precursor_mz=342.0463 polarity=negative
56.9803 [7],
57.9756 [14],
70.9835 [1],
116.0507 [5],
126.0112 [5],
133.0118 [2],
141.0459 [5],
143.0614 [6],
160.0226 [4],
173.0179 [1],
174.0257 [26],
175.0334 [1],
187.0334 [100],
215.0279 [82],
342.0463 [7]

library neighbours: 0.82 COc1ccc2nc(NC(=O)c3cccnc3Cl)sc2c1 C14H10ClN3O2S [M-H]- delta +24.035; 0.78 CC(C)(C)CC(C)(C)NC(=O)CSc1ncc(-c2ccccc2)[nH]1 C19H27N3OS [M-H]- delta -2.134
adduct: [M-H]-
formula: C17H14ClN3OS
smiles: O=C(CSc1ncc(-c2ccccc2)[nH]1)Nc1cccc(Cl)c1
instrument: Orbitrap ID-X, MSn scans merged into one pseudo-MS2
collision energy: merged NCE 20/30/40/60
